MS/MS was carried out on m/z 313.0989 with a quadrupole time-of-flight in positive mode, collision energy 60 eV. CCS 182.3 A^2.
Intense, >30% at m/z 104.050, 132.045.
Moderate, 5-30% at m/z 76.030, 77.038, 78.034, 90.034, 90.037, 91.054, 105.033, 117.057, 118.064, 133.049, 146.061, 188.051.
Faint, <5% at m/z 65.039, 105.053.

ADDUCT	[M+H-CH3OH]+
CANDIDATE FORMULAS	C15H18F2N2O5 (-1.6 ppm), C18H17FN2O4 (+1.8 ppm), C13H27Cl2N2O2P (-2.6 ppm), C26H16O (-6.6 ppm); 82 CHNOPSFCl formulas within 10 ppm
FORMULA	C18H17FN2O4
SMILES	N(C(=O)CCC(=O)OC)c1cccc(C(=O)Nc2cccc(F)c2)c1
